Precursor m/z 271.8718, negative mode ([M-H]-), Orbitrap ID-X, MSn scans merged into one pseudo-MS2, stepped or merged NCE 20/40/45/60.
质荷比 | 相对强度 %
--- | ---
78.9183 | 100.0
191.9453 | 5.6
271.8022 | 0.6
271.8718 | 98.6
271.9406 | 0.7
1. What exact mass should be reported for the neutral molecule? 272.8789
2. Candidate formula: C8H5Br2N
3. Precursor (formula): C8H4Br2N-
4. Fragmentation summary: 191.9453 C8H3BrN-; 78.9183 Br-
5. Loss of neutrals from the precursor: BrH (hydrogen bromide) to 191.9453
6. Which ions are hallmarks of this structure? 78.9183 = bromide
7. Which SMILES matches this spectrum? Brc1cc(Br)c2cc[nH]c2c1
8. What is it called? 4,6-dibromo-1H-indole
